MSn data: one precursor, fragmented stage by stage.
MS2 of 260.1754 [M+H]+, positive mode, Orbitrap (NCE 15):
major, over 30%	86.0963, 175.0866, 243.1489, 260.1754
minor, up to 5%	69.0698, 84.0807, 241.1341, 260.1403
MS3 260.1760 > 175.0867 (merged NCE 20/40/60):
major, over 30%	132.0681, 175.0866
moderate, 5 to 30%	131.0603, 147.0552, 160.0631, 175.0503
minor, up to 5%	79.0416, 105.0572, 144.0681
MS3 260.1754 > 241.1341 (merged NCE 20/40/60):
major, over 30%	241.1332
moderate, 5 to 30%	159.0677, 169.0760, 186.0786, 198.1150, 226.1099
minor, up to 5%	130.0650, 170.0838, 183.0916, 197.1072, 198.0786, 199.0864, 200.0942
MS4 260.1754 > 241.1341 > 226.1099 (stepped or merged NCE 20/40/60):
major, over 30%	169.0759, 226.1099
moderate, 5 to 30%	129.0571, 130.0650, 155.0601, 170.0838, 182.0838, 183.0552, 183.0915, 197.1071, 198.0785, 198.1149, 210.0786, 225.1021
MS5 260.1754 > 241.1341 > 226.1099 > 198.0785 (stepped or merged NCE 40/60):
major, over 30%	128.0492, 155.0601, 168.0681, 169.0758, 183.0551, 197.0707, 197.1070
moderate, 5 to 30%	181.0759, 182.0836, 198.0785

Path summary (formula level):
C15H22N3O+ -(C5H11N)-> C10H11N2O+
C15H22N3O+ -(H5N)-> C15H17N2O+ -(CH3)-> C14H14N2O+ -(C2H4)-> C12H10N2O+
1. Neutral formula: C15H21N3O
2. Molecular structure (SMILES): COc1cc(NC(C)CCCN)c2ncccc2c1
3. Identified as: Primaquine
